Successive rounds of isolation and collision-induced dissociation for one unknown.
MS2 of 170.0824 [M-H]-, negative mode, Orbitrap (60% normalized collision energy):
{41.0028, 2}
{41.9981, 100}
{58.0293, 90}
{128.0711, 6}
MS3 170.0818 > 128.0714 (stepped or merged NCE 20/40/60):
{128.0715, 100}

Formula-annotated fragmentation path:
C8H12NO3- -(C2H2O)-> C6H10NO2-
- Which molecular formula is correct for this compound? C8H13NO3
- Structure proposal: CC(=O)N1CCC(C)(C(=O)O)C1
